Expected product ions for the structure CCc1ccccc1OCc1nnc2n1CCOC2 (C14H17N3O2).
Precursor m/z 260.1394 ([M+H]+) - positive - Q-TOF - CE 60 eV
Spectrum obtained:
77.040 0.04 = C6H5+; 84.056 0.19 = C3H6N3+; 91.055 0.09 = C7H7+; 95.049 0.31 = C6H7O+; 96.056 0.73 = C4H6N3+; 108.057 0.05 = C5H6N3+; 110.061 0.09; 110.073 0.47 = C5H8N3+; 112.051 0.08 = C4H6N3O+; 122.072 0.04 = C6H8N3+; 138.067 1.00 = C6H8N3O+; 139.074 0.50
